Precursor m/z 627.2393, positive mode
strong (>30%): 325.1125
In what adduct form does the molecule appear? [2M+Na]+. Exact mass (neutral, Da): 302.1242. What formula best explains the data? C14H17F3N2O2. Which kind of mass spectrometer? Bruker timsTOF Pro 2. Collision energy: stepped 20/40/60 eV. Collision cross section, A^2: 293.9.
